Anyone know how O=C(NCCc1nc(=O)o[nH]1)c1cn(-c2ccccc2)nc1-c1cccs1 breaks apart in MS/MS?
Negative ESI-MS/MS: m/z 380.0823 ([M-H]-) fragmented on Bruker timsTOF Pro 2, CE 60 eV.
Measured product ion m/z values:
92.051	9
111.022	10
116.050	15
141.046	14	C9H5N2-
143.061	13
148.011	3	C7H4N2S-
149.018	28	C7H5N2S-
154.026	16	C5H4N3O3-
162.011	3
167.062	4
174.012	3	C8H4N3S-
174.066	6
191.064	6
223.034	19	C13H7N2S-
225.049	100	C13H9N2S-
266.040	3	C14H8N3OS-
CCS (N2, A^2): 189.0
